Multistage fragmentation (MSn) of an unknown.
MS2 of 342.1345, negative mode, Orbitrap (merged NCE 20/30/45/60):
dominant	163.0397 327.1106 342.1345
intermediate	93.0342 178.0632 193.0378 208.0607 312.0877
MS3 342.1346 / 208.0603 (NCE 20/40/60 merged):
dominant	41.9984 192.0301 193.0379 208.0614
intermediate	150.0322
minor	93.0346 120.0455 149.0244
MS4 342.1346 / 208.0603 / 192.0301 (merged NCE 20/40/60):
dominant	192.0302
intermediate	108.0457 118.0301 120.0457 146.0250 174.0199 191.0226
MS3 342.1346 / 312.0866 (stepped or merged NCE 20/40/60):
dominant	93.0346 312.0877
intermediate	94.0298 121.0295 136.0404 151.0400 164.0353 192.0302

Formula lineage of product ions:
C19H20NO5-, minus C9H10O gives C10H10NO4-, minus CH4 gives C9H6NO4-
C19H20NO5-, minus C2H6 gives C17H14NO5-
adduct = [M-H]-
formula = C19H21NO5
smiles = COc1cc(C=CC(=O)NCCc2ccc(O)cc2)cc(OC)c1O
name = N-Trans-Sinapoyltyramine
reported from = Raphanus sativus, Lindera glauca
